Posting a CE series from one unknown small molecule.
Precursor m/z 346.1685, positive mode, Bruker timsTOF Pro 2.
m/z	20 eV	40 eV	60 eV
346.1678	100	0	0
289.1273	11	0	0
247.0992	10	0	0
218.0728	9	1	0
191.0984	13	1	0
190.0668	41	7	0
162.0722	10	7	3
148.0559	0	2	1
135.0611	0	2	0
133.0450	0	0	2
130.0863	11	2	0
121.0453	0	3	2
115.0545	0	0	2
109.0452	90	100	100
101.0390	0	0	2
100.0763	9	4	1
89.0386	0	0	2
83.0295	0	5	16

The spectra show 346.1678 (C17H21FN5O2+) as the strongest signal at low energy, with 109.0452 (C7H6F+) taking its place at high energy.
What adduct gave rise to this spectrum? [M+H]+
Main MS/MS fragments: 247.0992 C12H12FN4O+; 109.0452 C7H6F+
Formula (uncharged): C17H20FN5O2
Predicted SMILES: CCNC(=O)C1CN(C(=O)c2nnn(Cc3ccc(F)cc3)c2C)C1
